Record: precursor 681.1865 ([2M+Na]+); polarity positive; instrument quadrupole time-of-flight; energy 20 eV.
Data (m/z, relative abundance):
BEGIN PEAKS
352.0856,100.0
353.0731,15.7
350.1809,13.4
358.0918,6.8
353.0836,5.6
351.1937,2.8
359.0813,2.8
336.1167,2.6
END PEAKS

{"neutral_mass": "329.0976", "formula": "C17H13F2N3O2"}
